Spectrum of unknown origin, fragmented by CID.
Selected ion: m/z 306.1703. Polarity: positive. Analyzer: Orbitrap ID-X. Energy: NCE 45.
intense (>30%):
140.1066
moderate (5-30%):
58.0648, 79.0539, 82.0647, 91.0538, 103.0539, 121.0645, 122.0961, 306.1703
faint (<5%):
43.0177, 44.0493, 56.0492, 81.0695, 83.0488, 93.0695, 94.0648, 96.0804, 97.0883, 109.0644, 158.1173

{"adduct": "[M+H]+", "formula": "C17H23NO4", "smiles": "CN1C2CC(OC(=O)C(CO)c3ccccc3)CC1C(O)C2", "name": "anisodamine"}
